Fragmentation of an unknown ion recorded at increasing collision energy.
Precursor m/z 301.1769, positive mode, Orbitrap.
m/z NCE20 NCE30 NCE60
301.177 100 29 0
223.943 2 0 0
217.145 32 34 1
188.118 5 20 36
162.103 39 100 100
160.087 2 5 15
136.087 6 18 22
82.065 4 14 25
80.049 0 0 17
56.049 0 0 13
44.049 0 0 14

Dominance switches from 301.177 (C15H21N6O+) to 162.103 (C9H12N3+) across the collision energy range.
ADDUCT: [M+H]+
FRAGMENTS: 217.145 C12H17N4+, 188.118 C11H14N3+, 162.103 C9H12N3+, 160.087 C9H10N3+, 136.087 C7H10N3+, 82.065 C5H8N+, 80.049 C5H6N+, 56.049 C3H6N+
FORMULA: C15H20N6O
SMILES: Cc1nc(CN2CCN(c3ccc(C4CC4)nn3)CC2)no1
